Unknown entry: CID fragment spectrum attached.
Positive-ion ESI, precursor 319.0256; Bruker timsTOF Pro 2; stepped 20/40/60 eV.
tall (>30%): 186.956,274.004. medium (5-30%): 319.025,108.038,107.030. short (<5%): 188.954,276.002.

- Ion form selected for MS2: [M+H]+
- Annotated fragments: 274.004 C11H11BrF2N+
- Peak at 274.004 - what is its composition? C11H11BrF2N+
- Top-ranked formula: C12H13BrF2N2O
- Functional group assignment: amide; tertiary amine; benzene ring; pyrrolidine; aryl fluoride; aryl bromide
- Give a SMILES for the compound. c1(CN2CC(F)CC2C(N)=O)cc(F)cc(Br)c1
